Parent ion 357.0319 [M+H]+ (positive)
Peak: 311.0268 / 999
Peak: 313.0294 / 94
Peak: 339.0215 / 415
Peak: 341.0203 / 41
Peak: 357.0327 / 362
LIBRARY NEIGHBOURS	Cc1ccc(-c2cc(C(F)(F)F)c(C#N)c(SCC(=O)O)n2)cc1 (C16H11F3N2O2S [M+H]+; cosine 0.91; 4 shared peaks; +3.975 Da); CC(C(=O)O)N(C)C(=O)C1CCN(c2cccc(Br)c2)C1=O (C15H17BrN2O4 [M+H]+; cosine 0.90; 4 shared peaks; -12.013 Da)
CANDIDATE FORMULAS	C15H8F4N2O2S (+1.0 ppm), C11H9ClN6O6 (-7.3 ppm), C10H6ClF5N6O (+9.7 ppm); 167 CHNOPSFCl formulas within 10 ppm
FORMULA	C15H8F4N2O2S
NEUTRAL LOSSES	H2O (water) to 339.0215; CH2O2 (formic acid (or H2O + CO)) to 311.0268
SMILES	N#Cc1c(C(F)(F)F)cc(-c2ccc(F)cc2)nc1SCC(=O)O
INSTRUMENT	Bruker timsTOF Pro 2
COLLISION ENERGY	20 eV
CCS	173.7
